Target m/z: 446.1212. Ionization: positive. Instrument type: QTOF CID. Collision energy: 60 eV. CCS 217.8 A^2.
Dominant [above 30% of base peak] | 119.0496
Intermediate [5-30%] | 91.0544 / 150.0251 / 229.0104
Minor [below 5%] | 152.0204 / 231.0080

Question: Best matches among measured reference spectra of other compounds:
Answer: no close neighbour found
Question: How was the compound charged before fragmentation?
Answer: [M+H]+
Question: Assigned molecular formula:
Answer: C21H23N3O4S2
Question: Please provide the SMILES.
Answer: Cc1cccc(C(=O)NC(C(=O)Nc2nc3ccc(S(C)(=O)=O)cc3s2)C(C)C)c1
